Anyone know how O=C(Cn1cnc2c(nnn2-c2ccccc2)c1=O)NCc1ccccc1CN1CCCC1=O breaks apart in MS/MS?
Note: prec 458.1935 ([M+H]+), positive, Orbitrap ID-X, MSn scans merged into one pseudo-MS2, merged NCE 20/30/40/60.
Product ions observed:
• 105.0698 (63)
• 114.0338 (34)
• 116.0494 (14)
• 141.0446 (17)
• 143.0603 (21)
• 168.0556 (28)
• 170.0712 (34)
• 186.0661 (32)
• 188.1069 (23)
• 198.0661 (75)
• 216.0768 (43)
• 226.0611 (100)
